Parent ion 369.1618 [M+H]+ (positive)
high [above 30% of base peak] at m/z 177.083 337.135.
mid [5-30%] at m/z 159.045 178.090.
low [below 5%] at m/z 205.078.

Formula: C21H21FN2O3
Smiles: O=C(c1oc2ccccc2c1COC)N1CCN(c2ccccc2F)CC1
Name: 1-(2-fluorophenyl)-4-[3-(methoxymethyl)-1-benzofuran-2-carbonyl]piperazine
Instrument: Bruker timsTOF Pro 2
Collision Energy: 20 eV
Ccs: 188.3
